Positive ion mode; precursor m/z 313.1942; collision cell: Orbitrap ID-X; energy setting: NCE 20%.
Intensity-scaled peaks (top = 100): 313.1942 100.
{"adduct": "[M+H]+", "candidate_formulas": "C16H28N2O2S (-0.7 ppm), C14H22F2N6 (-1.5 ppm), C11H29ClN6S (+2.0 ppm), C24H24 (-2.8 ppm), C18H29ClO2 (+4.2 ppm); 13 CHNOPSFCl formulas within 5 ppm", "formula": "C16H28N2O2S"}
